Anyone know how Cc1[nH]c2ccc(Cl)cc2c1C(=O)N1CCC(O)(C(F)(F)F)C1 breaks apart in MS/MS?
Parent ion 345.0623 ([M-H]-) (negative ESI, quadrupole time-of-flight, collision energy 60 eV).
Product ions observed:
big peaks [> 30 %]	68.9967 [CF3-], 164.0272 [C9H7ClN-]
mid-size peaks [5–30 %]	82.0304, 84.0465 [C4H6NO-], 128.0490 [C9H6N-], 163.0196, 189.0225 [C10H6ClN2-]
small peaks [≤ 5 %]	275.0591 [C14H12ClN2O2-]
CCS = 169.4
